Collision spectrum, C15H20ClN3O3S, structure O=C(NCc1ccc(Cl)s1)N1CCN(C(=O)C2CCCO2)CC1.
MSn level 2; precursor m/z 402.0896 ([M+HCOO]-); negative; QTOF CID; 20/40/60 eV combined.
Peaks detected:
(114.056 8)
(153.103 3)
(155.083 4)
(183.113 52)
(320.105 2)
(356.084 100)
CCS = 197.6
